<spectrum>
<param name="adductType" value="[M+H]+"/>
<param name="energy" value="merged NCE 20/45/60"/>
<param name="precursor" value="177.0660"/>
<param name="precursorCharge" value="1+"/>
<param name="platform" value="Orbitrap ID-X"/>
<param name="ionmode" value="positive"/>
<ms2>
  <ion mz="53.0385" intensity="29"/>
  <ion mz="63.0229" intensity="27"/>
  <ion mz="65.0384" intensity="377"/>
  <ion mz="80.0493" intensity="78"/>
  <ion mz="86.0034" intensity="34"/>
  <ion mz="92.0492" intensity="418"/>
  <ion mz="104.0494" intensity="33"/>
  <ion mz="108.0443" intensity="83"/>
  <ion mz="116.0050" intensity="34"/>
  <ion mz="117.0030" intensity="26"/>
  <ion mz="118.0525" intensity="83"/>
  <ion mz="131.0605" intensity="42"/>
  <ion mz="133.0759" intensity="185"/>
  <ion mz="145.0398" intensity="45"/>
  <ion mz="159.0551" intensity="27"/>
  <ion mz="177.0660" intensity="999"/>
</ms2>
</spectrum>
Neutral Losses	CO2 (carbon dioxide) to 133.0759
Formula	C9H8N2O2
Groups	carboxylic acid, benzene ring, pyrazole
Smiles	Cc1[nH]nc2ccc(C(=O)O)cc12
Name	3-Methyl-1H-indazole-5-carboxylic acid
